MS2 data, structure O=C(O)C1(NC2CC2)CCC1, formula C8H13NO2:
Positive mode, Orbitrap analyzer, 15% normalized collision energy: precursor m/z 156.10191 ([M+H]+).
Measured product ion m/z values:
 ProductMz  Intensity assignment
--------------------------------
 110.09610        100    C7H12N+
 156.10170         22  C8H14NO2+
  70.06473         22     C4H8N+
 128.10667          8   C7H14NO+
  82.06471          7     C5H8N+
  58.06481          5     C3H8N+
  98.05959          3    C5H8NO+
